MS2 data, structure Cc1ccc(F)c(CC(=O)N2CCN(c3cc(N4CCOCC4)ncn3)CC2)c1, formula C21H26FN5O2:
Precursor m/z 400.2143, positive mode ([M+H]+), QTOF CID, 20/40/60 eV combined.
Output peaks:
400.2160;100|250.1669;42|207.1247;42|123.0609;20|163.0977;8|220.1141;6|181.1089;6|149.0795;4|233.1403;4|194.1048;4|206.1405;3|193.1094;2
Ion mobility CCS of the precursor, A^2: 196.1
